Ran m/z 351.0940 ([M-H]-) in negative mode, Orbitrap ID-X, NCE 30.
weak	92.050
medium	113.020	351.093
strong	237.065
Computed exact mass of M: 352.1023. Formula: C20H14F2N2O2. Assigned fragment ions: 237.065 C14H9N2O2-; 113.020 C6H3F2-; 92.050 C6H6N-. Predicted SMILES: O=C(Nc1ccccc1)c1ccc(NC(=O)c2cc(F)ccc2F)cc1.
